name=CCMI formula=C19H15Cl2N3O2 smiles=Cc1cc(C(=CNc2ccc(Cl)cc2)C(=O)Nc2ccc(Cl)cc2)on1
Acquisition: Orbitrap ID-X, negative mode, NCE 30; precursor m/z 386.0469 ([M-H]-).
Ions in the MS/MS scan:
  126.0116	0.06 "C6H5ClN-"
  150.0113	0.02 "C8H5ClN-"
  192.0220	1.00
  218.0009	0.04
  233.0484	0.19 "C12H10ClN2O-"
  236.0115	0.02
  345.0191	0.47
  386.0454	0.18 "C19H14Cl2N3O2-"
